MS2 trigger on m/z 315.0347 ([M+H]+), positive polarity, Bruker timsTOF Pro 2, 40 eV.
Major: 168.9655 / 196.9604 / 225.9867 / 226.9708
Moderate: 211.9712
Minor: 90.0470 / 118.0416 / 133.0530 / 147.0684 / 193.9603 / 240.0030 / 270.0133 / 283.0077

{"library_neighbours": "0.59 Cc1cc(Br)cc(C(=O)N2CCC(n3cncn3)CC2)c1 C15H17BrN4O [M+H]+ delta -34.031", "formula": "C12H15BrN2O3", "fragments": "226.9708 C9H8BrO2+; 225.9867 C9H9BrNO+; 211.9712 C8H7BrNO+; 196.9604 C8H6BrO+; 168.9655 C7H6Br+", "smiles": "COC(=O)c1ccc(Br)cc1CN(C)CC(N)=O"}
